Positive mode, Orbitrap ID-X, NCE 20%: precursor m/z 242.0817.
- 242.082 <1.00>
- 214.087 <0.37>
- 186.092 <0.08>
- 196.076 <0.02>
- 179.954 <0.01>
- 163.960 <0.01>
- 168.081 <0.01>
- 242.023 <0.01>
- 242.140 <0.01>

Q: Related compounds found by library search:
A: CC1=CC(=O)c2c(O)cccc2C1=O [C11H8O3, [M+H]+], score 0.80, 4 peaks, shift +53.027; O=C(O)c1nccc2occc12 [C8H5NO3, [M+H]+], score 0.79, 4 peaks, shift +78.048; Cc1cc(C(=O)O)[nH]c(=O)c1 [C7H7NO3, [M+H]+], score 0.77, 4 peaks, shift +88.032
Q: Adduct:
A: [M+H]+
Q: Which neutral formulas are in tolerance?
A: C6H13ClFN5O2 (+1.0 ppm), C8H17Cl2N3O (-1.8 ppm), C14H11NO3 (+2.2 ppm), C12H13F2NS (+3.1 ppm), C6H15N3O5S (+4.9 ppm); 9 CHNOPSFCl formulas within 5 ppm
Q: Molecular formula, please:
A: C14H11NO3
Q: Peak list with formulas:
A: 214.087 C13H12NO2+, 186.092 C12H12NO+
Q: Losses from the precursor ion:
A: CO (carbon monoxide) to 214.087
Q: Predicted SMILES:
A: CC1(C)C(=O)NC2=C1C(=O)C(=O)c1ccccc12
